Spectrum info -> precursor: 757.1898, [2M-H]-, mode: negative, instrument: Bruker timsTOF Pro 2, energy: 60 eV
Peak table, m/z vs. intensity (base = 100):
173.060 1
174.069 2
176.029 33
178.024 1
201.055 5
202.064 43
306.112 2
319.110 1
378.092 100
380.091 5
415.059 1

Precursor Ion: C40H33N6O6S2-
Formula: C20H17N3O3S
Rdbe: 14
Name: 6-ethyl-7-hydroxy-4-{[(4-phenyl-4H-1,2,4-triazol-3-yl)sulfanyl]methyl}-2H-chromen-2-one
Smiles: CCc1cc2c(CSc3nncn3-c3ccccc3)cc(=O)oc2cc1O
